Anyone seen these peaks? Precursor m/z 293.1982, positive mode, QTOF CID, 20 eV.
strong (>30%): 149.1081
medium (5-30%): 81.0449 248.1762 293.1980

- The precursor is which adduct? [M+H]+
- MONOISOTOPIC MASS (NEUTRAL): 292.1899
- Anyone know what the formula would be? C15H24N4O2
- Structure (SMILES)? CC1OCCN(Cc2ccn(C3CCCC3)n2)C1C(N)=O
